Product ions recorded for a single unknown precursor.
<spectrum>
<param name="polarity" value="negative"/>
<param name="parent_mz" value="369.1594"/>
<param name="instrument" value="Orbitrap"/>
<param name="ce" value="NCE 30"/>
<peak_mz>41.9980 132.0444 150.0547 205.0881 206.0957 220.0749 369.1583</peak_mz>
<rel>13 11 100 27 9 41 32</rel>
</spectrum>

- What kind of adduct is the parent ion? [M-H]-
- Write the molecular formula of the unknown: C24H22N2O2
- State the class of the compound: Organoheterocyclic compounds / Indoles and derivatives
- What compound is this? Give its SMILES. COc1cccc(C(=O)NCC(c2ccccc2)c2c[nH]c3ccccc23)c1
- What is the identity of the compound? N-[2-(1H-indol-3-yl)-2-phenylethyl]-3-methoxybenzamide
